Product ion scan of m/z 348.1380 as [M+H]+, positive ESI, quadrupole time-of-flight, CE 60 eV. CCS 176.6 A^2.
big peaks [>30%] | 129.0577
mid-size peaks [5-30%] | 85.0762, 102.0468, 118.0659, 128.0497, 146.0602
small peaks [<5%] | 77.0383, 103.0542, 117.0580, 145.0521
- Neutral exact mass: 347.1304
- What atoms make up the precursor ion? C17H22N3O3S+
- Fragment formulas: 129.0577 C9H7N+, 128.0497 C9H6N+, 85.0762 C4H9N2+
- formula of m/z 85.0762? C4H9N2+
- Which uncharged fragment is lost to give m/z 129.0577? C8H15N2O3S
- Anyone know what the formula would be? C17H21N3O3S
- What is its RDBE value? 9
- Moieties: amide; sulfonamide; benzene ring; pyridine; piperazine
- Structure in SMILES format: CCCC(=O)N1CCN(S(=O)(=O)c2cccc3cnccc23)CC1
